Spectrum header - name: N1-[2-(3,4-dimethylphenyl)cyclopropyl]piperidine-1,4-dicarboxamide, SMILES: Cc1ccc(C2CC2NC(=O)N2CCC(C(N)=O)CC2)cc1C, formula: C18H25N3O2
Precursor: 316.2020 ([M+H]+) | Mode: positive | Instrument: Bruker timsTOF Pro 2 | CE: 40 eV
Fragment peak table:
strong (>30%): 112.076 84.082
medium (5-30%): 155.082 145.102 130.078 127.087 110.061 67.055
